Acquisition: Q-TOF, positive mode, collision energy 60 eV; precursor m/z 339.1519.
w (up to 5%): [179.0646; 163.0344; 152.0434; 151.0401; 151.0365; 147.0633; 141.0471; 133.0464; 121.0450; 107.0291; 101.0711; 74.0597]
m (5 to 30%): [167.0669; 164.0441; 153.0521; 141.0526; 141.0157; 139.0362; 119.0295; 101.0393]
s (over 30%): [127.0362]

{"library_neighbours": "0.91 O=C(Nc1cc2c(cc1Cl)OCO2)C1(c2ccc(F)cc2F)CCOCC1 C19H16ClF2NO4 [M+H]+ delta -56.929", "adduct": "[M+H]+", "neutral_mass": "338.1442", "formula": "C17H20F2N2O3", "precursor_ion": "C17H21F2N2O3+", "groups": "amide, benzene ring, aryl fluoride", "smiles": "CC(=O)N1CC(NC(=O)C2(c3ccc(F)cc3F)CCOCC2)C1"}
